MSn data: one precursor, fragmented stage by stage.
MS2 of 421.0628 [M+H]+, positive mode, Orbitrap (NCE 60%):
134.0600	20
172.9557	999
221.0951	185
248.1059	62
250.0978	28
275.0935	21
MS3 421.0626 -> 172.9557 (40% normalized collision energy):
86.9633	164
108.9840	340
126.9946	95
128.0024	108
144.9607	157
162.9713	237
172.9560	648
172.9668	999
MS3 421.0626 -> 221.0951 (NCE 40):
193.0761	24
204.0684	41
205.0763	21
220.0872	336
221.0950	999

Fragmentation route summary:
C22H15Cl2N4O+ -(C15H12N4)-> C7H3Cl2O+
Formula: C22H14Cl2N4O
Smiles: O=C(Nc1ccc2[nH]nc(-c3ccc4[nH]ccc4c3)c2c1)c1c(Cl)cccc1Cl
Name: MD2-TLR4-IN-1
